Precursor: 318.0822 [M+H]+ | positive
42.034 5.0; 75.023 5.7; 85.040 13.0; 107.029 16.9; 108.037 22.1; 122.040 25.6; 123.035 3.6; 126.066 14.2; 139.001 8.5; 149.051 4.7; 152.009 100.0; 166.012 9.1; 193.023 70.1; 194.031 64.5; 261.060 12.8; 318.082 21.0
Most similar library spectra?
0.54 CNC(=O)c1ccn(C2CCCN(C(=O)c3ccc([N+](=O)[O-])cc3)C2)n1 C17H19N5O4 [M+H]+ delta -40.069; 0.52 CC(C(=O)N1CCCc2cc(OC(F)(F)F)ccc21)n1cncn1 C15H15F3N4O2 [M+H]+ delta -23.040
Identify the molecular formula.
C14H12FN5OS
RDBE:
11
Which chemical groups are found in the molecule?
benzene ring, thiazole, aryl fluoride
Name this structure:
N-[4-(4-Fluoro-phenyl)-3H-thiazol-2-ylidene]-N'-[1-(4-methyl-furazan-3-yl)-ethylidene]-hydrazine
SMILES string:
CC(=NNc1nc(-c2ccc(F)cc2)cs1)c1nonc1C
MS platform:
Orbitrap ID-X, MSn scans merged into one pseudo-MS2
Collision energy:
merged NCE 20/30/40/60
